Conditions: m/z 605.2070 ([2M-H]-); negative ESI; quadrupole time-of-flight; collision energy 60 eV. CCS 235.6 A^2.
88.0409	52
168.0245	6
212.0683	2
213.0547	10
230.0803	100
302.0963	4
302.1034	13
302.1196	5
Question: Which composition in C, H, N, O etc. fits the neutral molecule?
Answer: C14H16F3NO3
Question: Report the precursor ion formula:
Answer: C28H31F6N2O6-
Question: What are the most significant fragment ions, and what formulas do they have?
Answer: 230.0803 C11H11F3NO-; 88.0409 C3H6NO2-
Question: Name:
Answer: 3-{3-[4-(trifluoromethyl)phenyl]butanamido}propanoic acid
Question: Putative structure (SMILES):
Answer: C(CC(=O)O)NC(=O)CC(C)c1ccc(C(F)(F)F)cc1
